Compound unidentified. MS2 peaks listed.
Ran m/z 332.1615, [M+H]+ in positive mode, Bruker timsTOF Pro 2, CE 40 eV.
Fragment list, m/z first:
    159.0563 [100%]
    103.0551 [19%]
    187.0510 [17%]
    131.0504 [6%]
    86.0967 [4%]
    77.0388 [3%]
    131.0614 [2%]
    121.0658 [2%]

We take [M+H]+, so the intact neutral weighs 332.1615 - 1.0073 = 331.1542 Da.
Entry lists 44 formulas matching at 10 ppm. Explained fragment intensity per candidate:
C18H17N7 -1.0 ppm, 89%
C15H26NO5P -1.9 ppm, 96%
C17H21N3O4 +3.1 ppm, 100%
C15H18FN7O -4.4 ppm, 100%
C16H24F2NO2P +8.9 ppm, 100%
Coverage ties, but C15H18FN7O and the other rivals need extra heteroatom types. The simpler C17H21N3O4 is right (+3.1 ppm; RDBE 9).
Assign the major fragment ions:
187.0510 C10H7N2O2+, loss of C7H15NO2
159.0563 C9H7N2O+, loss of C8H15NO3
86.0967 C5H12N+, loss of C12H10N2O4; leucine/isoleucine immonium
Everything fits COC(=O)C(CC(C)C)NC(=O)Cc1n[nH]c(=O)c2ccccc12, a C17H21N3O4 molecule.
